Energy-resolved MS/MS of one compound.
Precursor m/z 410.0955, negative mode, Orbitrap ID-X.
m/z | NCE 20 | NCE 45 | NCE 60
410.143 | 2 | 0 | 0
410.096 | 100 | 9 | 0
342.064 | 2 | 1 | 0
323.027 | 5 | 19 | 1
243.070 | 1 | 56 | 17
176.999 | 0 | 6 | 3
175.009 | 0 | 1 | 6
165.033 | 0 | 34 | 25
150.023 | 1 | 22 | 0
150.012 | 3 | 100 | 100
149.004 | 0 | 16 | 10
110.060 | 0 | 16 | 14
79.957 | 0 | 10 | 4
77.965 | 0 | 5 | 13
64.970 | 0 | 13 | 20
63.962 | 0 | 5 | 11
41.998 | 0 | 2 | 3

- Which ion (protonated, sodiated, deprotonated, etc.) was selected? [M-H]-
- Product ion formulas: 323.027 C12H11N4O3S2-, 150.023 C4H8NO3S-, 110.060 C6H8NO-, 79.957 O3S-, 77.965 NO2S-, 64.970 HO2S-, 63.962 O2S-
- Give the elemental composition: C16H21N5O4S2
- Write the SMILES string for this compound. O=C(Nc1cccc2nsnc12)C1CCN(S(=O)(=O)N2CCOCC2)CC1
- Compound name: N-(2,1,3-BENZOTHIADIAZOL-4-YL)-1-(MORPHOLINE-4-SULFONYL)PIPERIDINE-4-CARBOXAMIDE
